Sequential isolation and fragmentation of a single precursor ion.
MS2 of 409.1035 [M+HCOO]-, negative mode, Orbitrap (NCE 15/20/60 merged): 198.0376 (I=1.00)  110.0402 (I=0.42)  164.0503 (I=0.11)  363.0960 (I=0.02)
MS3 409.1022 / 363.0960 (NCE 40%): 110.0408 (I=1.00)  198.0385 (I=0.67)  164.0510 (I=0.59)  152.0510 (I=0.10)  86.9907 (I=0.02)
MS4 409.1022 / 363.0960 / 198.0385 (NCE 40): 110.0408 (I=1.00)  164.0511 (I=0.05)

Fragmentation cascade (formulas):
C19H19F2N2O4S-, minus CH2O2 gives C18H17F2N2O2S-, minus C6H9F2NO2 gives C12H8NS-
formula: C18H18F2N2O2S
smiles: O=C(CCSCCC(=O)Nc1cccc(F)c1)Nc1cccc(F)c1
